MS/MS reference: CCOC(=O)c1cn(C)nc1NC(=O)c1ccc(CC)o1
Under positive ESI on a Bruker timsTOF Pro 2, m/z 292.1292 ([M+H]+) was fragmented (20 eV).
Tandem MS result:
<5%	196.0721 / 292.1287
5-30%	150.0304
>30%	123.0446 / 246.0881
Collision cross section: 166.3
